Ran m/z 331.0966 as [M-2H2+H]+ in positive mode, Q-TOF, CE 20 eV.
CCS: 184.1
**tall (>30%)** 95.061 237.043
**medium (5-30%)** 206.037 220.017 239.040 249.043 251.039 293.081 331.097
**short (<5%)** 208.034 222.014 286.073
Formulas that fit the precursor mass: C14H18N6O2S (-1.7 ppm), C8H17F3N6O5 (-1.9 ppm), C14H20F6S (+4.9 ppm), C12H21F3O7 (-9.9 ppm); 77 CHNOPSFCl formulas within 10 ppm
Which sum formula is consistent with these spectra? C14H18N6O2S
Annotate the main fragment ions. 293.081 C11H13N6O2S+, 95.061 C5H7N2+
Which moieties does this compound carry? sulfonamide, pyridine, pyrazole
Report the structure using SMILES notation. Cc1nn(C)c2ncc(S(=O)(=O)Nc3ccnn3C(C)C)cc12
